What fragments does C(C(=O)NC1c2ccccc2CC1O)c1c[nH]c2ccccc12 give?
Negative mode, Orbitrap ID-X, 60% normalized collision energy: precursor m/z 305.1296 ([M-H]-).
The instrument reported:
strong (>30%): 41.9981 44.0137 116.0500 128.0500 130.0656 146.0605
medium (5-30%): 52.0188 148.0761 156.0449
weak (<5%): 115.0549 157.0525 158.0606
